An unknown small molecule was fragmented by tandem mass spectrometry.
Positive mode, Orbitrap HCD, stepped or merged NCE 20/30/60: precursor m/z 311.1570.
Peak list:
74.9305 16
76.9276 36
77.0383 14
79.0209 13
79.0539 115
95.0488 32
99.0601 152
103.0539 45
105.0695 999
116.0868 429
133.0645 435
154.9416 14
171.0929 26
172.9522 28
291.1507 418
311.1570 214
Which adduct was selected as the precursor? [M+H]+. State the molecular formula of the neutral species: C16H20F2N2O2. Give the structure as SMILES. C1CC(NC(=O)NCc2ccc3c(c2)COC3)CCC1(F)F.
